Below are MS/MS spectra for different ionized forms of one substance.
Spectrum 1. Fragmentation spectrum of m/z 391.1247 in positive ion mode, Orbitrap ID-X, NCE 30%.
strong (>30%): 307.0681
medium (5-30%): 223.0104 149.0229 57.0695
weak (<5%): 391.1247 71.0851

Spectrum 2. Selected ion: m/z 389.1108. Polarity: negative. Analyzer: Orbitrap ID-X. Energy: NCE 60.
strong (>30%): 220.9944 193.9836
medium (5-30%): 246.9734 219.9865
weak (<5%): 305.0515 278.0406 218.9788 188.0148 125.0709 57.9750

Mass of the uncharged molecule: 390.1174 from 391.1247 as [M+H]+, 390.1181 from 389.1108 as [M-H]-.
State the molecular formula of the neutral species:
C18H22N4O2S2
Putative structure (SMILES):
CC(C)CC(=O)Nc1nc2cc3sc(NC(=O)CC(C)C)nc3cc2s1
